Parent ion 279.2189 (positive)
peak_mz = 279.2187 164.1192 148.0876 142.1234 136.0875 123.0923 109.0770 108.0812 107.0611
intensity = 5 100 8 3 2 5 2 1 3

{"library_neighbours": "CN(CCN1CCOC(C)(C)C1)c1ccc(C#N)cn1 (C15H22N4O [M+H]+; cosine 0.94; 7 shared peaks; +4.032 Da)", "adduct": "[M+H]+", "candidate_formulas": "C12H27FN4O2 (-0.6 ppm), C14H31ClN2O (-3.1 ppm), C15H26N4O (+3.5 ppm); 7 CHNOPSFCl formulas within 10 ppm", "formula": "C15H26N4O", "smiles": "Cc1cc(C)nc(N(C)CCN2CCOC(C)(C)C2)n1", "name": "N-[2-(2,2-dimethylmorpholin-4-yl)ethyl]-N,4,6-trimethylpyrimidin-2-amine", "instrument": "Bruker timsTOF Pro 2", "collision_energy": "stepped 20/40/60 eV", "ccs": "163.9"}
